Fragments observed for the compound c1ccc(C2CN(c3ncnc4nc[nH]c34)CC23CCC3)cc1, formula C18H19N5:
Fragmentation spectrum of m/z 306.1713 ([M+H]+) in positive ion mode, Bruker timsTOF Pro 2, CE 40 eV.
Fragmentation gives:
mass/charge, INTENSITY
91.0549, 0.07
119.0358, 0.07
121.0515, 0.05
128.0625, 0.07
129.0700, 0.06
136.0623, 0.11
143.0860, 0.05
148.0623, 1.00
187.0858, 0.06
238.1097, 0.02
278.1407, 0.54
306.1718, 0.16
CCS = 176.5
